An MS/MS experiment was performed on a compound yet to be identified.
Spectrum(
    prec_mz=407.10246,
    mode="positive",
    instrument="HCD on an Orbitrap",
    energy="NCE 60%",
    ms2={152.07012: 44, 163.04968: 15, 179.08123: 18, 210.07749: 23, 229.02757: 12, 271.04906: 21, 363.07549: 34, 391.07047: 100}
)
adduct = [M+H]+
formula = C20H15ClN6O2
smiles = COc1ccc(-c2nc3c4cnn(-c5ccccc5Cl)c4ncn3n2)cc1OC
